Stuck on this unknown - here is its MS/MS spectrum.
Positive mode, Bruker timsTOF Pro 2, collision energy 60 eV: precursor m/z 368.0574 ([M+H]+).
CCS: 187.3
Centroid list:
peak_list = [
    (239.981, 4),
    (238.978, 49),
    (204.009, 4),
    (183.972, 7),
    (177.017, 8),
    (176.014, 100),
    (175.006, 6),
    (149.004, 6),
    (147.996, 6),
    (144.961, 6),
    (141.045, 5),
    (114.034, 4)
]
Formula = C16H15Cl2N3O3
Smiles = CC1(C(=O)O)CCN(C(=O)c2ccn(-c3ccc(Cl)c(Cl)c3)n2)C1
